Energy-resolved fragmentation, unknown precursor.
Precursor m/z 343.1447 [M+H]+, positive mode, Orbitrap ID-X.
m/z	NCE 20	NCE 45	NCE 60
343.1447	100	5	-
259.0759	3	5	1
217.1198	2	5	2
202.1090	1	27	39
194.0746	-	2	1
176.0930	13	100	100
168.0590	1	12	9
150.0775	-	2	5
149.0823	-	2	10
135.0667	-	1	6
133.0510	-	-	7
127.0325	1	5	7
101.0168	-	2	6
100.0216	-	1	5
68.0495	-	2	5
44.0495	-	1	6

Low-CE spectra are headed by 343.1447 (C15H19N8S+); high-CE spectra are headed by 176.0930 (C8H10N5+).
1. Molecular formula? C15H18N8S
2. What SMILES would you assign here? Cn1cnc2c(N3CCN(c4nc(C5CC5)ns4)CC3)ncnc21
3. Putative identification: 6-[4-(3-cyclopropyl-1,2,4-thiadiazol-5-yl)piperazin-1-yl]-9-methyl-9H-purine
